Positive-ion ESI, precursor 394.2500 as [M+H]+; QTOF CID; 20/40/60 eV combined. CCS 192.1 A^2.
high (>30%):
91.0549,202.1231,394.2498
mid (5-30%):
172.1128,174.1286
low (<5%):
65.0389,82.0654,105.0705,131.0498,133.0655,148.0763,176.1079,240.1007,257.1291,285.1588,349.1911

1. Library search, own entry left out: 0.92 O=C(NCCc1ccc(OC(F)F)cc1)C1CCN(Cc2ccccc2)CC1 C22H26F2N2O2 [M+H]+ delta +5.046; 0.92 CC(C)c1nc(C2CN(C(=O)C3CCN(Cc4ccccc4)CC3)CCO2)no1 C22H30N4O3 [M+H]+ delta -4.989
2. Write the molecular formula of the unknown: C24H31N3O2
3. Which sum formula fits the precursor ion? C24H32N3O2+
4. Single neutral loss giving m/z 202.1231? C11H16N2O
5. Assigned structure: CN(C)C(=O)c1cccc(CCNC(=O)C2CCN(Cc3ccccc3)CC2)c1
6. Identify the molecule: 1-benzyl-N-{2-[3-(dimethylcarbamoyl)phenyl]ethyl}piperidine-4-carboxamide
